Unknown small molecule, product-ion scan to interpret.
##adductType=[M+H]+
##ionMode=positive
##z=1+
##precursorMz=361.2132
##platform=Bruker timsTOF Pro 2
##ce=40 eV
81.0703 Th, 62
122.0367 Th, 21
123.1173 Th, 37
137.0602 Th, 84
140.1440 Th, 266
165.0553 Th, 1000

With [M+H]+ as the ion type, we get M = 361.2132 - 1.0073 = 360.2059.
Formula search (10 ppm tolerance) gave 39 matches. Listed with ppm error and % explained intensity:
C20H28N2O4 +2.8 ppm, 100%
C14H29N6O3P +5.7 ppm, 100%
C13H25FN8O3 +7.1 ppm, 100%
C11H27F3N8S +7.7 ppm, 93%
Result: C20H28N2O4 (+2.8 ppm, RDBE 8). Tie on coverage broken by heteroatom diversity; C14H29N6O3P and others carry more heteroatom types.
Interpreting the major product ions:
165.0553 C9H9O3+, loss of C11H20N2O
140.1440 C9H18N+, loss of C11H11NO4
137.0602 C8H9O2+, loss of C12H20N2O2
123.1173 C9H15+, loss of C11H14N2O4
81.0703 C6H9+, loss of C14H20N2O4
Substructure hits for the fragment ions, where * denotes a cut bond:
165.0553 *C(=O)c1ccc(OC)c(OC)c1
140.1440 *N1CCCC1C1CCCC1
137.0602 *c1ccc(OC)c(OC)c1
123.1173 *CCCC(*)C1CCCC1
What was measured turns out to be COc1ccc(C(=O)NCC(=O)N2CCCC2C2CCCC2)cc1OC, i.e. C20H28N2O4.
